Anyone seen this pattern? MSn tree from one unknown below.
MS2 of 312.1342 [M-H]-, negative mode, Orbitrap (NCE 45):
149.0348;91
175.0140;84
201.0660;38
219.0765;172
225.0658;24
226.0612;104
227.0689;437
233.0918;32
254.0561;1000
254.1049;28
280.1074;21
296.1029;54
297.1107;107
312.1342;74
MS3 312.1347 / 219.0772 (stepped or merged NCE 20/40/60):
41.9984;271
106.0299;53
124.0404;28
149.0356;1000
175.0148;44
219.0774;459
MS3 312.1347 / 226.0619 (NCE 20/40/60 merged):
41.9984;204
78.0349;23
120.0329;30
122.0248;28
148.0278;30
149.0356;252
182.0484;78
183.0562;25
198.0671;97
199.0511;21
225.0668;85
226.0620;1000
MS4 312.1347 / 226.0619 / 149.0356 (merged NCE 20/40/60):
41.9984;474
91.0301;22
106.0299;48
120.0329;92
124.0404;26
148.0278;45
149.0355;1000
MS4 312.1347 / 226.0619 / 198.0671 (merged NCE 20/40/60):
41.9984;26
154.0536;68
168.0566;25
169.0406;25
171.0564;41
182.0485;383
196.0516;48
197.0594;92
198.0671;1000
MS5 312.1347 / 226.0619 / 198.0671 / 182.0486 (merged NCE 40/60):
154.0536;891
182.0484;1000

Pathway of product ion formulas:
C17H18N3O3-, minus C6H7N gives C11H11N2O3-
C17H18N3O3-, minus C5H10O gives C12H8N3O2-, minus CO gives C11H8N3O-, minus H2N gives C11H6N2O-
1. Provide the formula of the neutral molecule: C17H19N3O3
2. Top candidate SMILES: COc1cc(NC(=O)c2cccnc2)ccc1NC(=O)C(C)C
